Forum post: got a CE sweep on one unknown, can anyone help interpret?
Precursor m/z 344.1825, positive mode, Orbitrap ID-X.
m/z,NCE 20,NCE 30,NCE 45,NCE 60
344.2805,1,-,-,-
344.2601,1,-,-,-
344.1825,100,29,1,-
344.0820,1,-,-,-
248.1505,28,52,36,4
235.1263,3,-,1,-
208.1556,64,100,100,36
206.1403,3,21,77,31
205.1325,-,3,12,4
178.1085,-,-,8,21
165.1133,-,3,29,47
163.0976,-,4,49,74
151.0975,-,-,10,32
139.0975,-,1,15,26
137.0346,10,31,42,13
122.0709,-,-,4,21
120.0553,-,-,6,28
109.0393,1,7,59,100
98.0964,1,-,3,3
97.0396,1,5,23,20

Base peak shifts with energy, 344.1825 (C16H22N7O2+) first, then 109.0393 (C5H5N2O+) at the top of the ramp.
ADDUCT: [M+H]+
FRAGMENTS: 248.1505 C12H18N5O+; 208.1556 C10H18N5+; 206.1403 C10H16N5+; 178.1085 C8H12N5+; 165.1133 C8H13N4+; 163.0976 C8H11N4+; 151.0975 C7H11N4+; 139.0975 C6H11N4+
FORMULA: C16H21N7O2
SMILES: CN(C)c1ccc(N2CCN(C(=O)COc3ncccn3)CC2)nn1
